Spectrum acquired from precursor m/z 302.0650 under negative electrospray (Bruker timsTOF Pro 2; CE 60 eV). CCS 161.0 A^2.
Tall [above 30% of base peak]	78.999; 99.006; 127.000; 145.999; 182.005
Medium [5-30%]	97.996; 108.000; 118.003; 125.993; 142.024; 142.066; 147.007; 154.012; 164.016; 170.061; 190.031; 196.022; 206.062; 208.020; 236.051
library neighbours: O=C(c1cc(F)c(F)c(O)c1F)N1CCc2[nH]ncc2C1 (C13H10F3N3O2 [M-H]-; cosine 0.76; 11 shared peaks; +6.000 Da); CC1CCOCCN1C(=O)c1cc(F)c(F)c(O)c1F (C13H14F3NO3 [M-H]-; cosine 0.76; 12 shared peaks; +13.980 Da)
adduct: [M-H]-
formula: C13H12F3NO4
precursor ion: C13H11F3NO4-
fragments: 206.062 C11H9FNO2-; 196.022 C9H4F2NO2-; 190.031 C10H5FNO2-; 182.005 C8H2F2NO2-; 145.999 C6HF3O-; 127.000 C6HF2O-; 118.003 C5HF3-; 99.006 C5HF2-
rdbe: 7
smiles: O=C(O)C1CCCCN1C(=O)c1cc(F)c(F)c(O)c1F
name: 1-(2,4,5-trifluoro-3-hydroxybenzoyl)piperidine-2-carboxylic acid
